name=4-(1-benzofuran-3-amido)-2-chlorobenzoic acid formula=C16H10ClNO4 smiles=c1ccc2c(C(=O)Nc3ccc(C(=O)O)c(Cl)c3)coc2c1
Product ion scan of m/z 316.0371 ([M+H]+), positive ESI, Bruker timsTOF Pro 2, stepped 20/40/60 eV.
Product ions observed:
**Intense (over 30%)** 145.0289 [C9H5O2+], 316.0375 [C16H11ClNO4+]
**Moderate (5 to 30%)** 89.0391 [C7H5+]
**Faint (up to 5%)** 117.0339 [C8H5O+], 119.0498 [C8H7O+], 197.9949 [C8H5ClNO3+]
CCS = 174.2
